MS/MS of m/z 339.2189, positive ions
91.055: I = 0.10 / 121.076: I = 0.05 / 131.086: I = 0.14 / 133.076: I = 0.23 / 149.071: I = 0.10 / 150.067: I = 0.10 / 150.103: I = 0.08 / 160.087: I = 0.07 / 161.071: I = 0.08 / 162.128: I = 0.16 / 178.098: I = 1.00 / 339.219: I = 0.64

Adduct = [M+H]+
Candidate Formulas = C17H27FN4O2 (-0.5 ppm), C20H26N4O (+2.8 ppm), C15H32FN2O3P (-5.4 ppm); 24 CHNOPSFCl formulas within 10 ppm
Formula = C20H26N4O
Fragments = 178.098 C9H12N3O+; 162.128 C11H16N+; 133.076 C8H9N2+
Smiles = C1(c2ccccc2)CC(N(C)C(=O)c2c[nH]nc2C2CCCNC2)C1
Instrument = Bruker timsTOF Pro 2
Collision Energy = 20/40/60 eV combined
